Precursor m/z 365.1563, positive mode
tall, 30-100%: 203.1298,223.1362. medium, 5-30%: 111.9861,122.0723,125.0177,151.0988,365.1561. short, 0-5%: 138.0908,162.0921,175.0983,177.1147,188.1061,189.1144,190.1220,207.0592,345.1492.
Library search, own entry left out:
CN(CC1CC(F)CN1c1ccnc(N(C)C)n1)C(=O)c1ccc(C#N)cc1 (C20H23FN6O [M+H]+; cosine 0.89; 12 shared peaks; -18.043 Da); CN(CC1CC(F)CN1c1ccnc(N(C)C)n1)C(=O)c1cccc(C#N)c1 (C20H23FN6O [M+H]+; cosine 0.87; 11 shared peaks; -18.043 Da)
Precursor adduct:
[M+H]+
Formula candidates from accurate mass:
C16H21FN6OS (+2.4 ppm), C15H23ClF2N4O2 (+3.5 ppm), C19H20N6S (+5.5 ppm), C11H24N8O2S2 (+7.3 ppm), C12H23F3N2O7 (+9.0 ppm); 83 CHNOPSFCl formulas within 10 ppm
What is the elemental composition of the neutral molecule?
C16H21FN6OS
Key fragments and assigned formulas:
223.1362 C11H16FN4+; 207.0592 C10H11N2OS+; 111.9861 C4H2NOS+
Structure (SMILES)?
CN(CC1CC(F)CN1c1ccnc(N(C)C)n1)C(=O)c1cscn1
Which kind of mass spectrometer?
Bruker timsTOF Pro 2
Which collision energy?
40 eV
CCS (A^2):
186.3
